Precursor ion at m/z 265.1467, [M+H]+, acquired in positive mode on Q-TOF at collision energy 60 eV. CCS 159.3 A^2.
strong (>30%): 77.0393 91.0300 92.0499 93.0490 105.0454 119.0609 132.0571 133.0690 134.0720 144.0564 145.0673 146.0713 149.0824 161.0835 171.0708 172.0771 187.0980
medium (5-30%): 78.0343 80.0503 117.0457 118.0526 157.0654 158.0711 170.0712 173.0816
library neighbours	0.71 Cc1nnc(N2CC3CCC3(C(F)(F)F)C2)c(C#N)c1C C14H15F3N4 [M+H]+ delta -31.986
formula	C13H17FN4O
fragments	187.0980 C10H11N4+; 119.0609 C7H7N2+; 77.0393 C3H6FO+
groups	alcohol; nitrile; piperidine
smiles	Cc1nnc(N2CCCC(F)(CO)C2)c(C#N)c1C
